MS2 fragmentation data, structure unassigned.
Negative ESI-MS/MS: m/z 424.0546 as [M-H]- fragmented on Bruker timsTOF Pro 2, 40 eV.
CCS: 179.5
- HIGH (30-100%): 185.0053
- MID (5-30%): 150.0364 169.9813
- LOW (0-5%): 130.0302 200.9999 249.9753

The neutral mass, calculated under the [M-H]- assumption, is 424.0546 + 1.0073 = 425.0619 Da.
There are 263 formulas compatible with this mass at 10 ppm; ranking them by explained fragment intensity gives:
C15H12FN5O9 -0.1 ppm, 100%
C19H15N5O3S2 +0.6 ppm, 100%
C16H16N3O9P -1.3 ppm, 100%
C18H17ClFN3O4S +1.5 ppm, 100%
Explained-intensity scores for C18H17ClFN3O4S and C15H12FN5O9 are indistinguishable; the molecular formula is C18H17ClFN3O4S (+1.5 ppm, RDBE 11).
Which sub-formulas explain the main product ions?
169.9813 C7H2ClFNO-, loss of C11H14N2O3S
150.0364 C8H5FNO-, loss of C10H11ClN2O3S
130.0302 C8H4NO-, loss of C10H12ClFN2O3S
Substructures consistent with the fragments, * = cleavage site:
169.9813 *C(=O)Nc1cc(F)c(*)cc1Cl
150.0364 *c1cc(*)c(NC(C)=O)cc1F
Verdict: N-{2-chloro-4-[(2,2-dimethyl-3-oxo-1,2,3,4-tetrahydroquinoxalin-1-yl)sulfonyl]-5-fluorophenyl}acetamide, formula C18H17ClFN3O4S, SMILES Clc1cc(S(=O)(=O)N2c3ccccc3NC(=O)C2(C)C)c(F)cc1NC(C)=O.
